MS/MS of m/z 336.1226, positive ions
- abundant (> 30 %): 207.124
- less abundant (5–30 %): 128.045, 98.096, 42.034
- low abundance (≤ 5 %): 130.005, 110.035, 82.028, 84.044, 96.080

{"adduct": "[M+H]+", "formula": "C15H18ClN5O2", "fragments": "207.124 C10H15N4O+; 98.096 C6H12N+; 42.034 C2H4N+", "rdbe": "9", "smiles": "c1cncc(Cl)c1OCC1CCN(C(=O)c2cn(C)nn2)CC1", "instrument": "Orbitrap ID-X", "collision_energy": "NCE 15/20/60 merged"}
